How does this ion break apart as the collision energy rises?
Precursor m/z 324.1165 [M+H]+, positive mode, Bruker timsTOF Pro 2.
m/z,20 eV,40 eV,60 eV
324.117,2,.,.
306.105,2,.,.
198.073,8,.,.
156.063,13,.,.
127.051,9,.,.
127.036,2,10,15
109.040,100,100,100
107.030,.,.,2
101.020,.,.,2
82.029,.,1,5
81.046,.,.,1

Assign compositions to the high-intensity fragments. 156.063 C8H8F2N+, 127.036 C7H5F2+
Deduce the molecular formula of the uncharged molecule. C15H15F2N3O3
Which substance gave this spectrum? 3-{N-[(2,3-difluorophenyl)methyl]-1-(1-methyl-1H-pyrazol-4-yl)formamido}propanoic acid
Structure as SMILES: Cn1cc(C(=O)N(CCC(=O)O)Cc2cccc(F)c2F)cn1
